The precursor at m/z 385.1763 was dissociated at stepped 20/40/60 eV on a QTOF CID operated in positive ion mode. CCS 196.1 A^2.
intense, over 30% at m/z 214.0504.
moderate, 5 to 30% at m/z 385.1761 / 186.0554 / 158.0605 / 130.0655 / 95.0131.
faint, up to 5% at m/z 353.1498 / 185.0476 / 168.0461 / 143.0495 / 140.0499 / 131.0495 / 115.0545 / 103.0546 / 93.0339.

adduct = [M+H]+
formula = C21H24N2O5
groups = ester; amide; methoxy; benzene ring; pyrrolidine; furan
smiles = COC(=O)C1CCN(C(=O)c2cccc(NC(=O)c3ccco3)c2)C1C(C)C
